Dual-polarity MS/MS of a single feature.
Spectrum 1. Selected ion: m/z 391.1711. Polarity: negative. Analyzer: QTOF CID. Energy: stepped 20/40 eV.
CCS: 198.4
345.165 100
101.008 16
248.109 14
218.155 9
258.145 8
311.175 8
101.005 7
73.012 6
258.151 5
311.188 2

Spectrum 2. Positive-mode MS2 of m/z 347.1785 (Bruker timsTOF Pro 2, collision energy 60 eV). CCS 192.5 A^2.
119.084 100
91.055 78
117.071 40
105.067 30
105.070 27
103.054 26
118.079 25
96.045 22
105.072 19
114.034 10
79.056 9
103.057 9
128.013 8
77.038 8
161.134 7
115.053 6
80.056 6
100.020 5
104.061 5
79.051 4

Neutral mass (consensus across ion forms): 346.1729 from 391.1711 as [M+HCOO]-; 346.1712 from 347.1785 as [M+H]+
FORMULA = C19H26N2O2S
FRAGMENTS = from the [M+HCOO]- precursor, 345.165 C19H25N2O2S-, 218.155 C14H20NO-, 101.008 C4H5OS-, 73.012 C3H5S-
SMILES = Cc1cc(CSCC(=O)NC(C)c2ccc(CC(C)C)cc2)on1
NAME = 2-{[(3-methyl-1,2-oxazol-5-yl)methyl]sulfanyl}-N-{1-[4-(2-methylpropyl)phenyl]ethyl}acetamide
